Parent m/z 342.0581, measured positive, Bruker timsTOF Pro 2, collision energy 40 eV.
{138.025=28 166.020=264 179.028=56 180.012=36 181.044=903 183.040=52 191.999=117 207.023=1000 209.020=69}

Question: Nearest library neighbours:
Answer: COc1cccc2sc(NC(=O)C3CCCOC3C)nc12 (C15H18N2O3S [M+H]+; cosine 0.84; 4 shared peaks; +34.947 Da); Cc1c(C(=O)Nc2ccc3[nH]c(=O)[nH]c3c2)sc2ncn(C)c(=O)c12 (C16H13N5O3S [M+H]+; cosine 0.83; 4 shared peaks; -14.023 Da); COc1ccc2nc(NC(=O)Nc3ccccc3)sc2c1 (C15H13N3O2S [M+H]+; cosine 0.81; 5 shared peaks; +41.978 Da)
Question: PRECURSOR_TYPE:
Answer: [M+H]+
Question: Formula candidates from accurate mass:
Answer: C13H15N3O4S2 (+1.2 ppm), C10H11ClF3N5O3 (+1.7 ppm), C8H16ClN7O2S2 (+3.8 ppm), C21H8FNO3 (+5.9 ppm), C18H10ClF2N3 (-6.8 ppm); 102 CHNOPSFCl formulas within 10 ppm
Question: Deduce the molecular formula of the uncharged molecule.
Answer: C13H15N3O4S2
Question: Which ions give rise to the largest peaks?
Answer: 207.023 C9H7N2O2S+, 191.999 C8H4N2O2S+, 181.044 C8H9N2OS+, 179.028 C8H7N2OS+, 166.020 C7H6N2OS+
Question: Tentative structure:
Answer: s1c(NC(=O)NC2CCS(=O)(=O)C2)nc2ccc(OC)cc12
Question: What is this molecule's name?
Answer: 1-(1,1-dioxo-1lambda6-thiolan-3-yl)-3-(6-methoxy-1,3-benzothiazol-2-yl)urea
